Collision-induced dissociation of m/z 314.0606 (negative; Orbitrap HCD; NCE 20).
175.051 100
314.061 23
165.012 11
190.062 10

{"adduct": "[M-H]-", "neutral_mass": "315.0678", "formula": "C15H13N3O3S", "smiles": "COc1ccccc1C(=O)Nc1nnc(Cc2cccs2)o1"}
